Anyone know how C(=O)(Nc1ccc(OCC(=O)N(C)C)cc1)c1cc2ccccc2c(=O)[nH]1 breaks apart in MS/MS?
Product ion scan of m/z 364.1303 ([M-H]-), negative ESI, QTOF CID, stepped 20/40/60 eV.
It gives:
       m/z  INTENSITY
    78.035          2
   106.030          4
   115.043         16
   134.025         34
   143.038         10
   144.046         11
   235.065          6
   277.062          3
   278.071        100
   364.130         16
